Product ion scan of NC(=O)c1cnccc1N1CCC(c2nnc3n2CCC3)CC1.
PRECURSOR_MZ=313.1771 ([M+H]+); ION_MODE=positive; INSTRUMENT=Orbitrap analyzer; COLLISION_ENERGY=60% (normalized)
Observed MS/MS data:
mz,intensity,formula
67.0541,7,C5H7+
110.0712,5,C5H8N3+
119.0602,3,C7H7N2+
121.0396,6,C6H5N2O+
131.0604,3,C8H7N2+
133.0396,3,C7H5N2O+
147.0552,3,C8H7N2O+
148.0868,4,C8H10N3+
150.1026,7,C8H12N3+
157.0759,2,C10H9N2+
158.0837,3,C10H10N2+
159.0552,5,C9H7N2O+
159.0916,17,C10H11N2+
162.1025,4,C9H12N3+
168.0681,3,C11H8N2+
169.0760,100,C11H9N2+
176.1182,9,C10H14N3+
185.0709,2,C11H9N2O+
187.0865,93,C11H11N2O+
278.1404,2,C16H16N5+
